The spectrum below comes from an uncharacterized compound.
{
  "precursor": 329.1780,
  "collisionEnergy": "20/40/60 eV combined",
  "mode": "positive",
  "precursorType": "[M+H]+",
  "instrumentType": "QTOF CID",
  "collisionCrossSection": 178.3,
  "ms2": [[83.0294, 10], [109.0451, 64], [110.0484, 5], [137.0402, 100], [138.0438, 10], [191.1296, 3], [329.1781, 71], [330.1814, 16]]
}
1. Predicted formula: C18H21FN4O
2. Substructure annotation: amide, benzene ring, piperidine, aryl fluoride
3. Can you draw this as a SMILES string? Cc1ccc(C(=O)N2CCC(c3n[nH]c(C4CC4)n3)CC2)cc1F
